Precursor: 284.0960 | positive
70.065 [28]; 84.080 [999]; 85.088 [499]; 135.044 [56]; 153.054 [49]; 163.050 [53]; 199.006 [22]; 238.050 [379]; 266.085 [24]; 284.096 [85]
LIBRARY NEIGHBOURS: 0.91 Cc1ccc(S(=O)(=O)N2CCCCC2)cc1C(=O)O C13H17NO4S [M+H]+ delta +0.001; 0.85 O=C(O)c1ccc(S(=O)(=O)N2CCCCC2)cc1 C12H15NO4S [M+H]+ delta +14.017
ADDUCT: [M+H]+
FORMULA: C13H17NO4S
SMILES: Cc1ccc(C(=O)O)cc1S(=O)(=O)N1CCCCC1
INSTRUMENT: Orbitrap ID-X
COLLISION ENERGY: NCE 30%
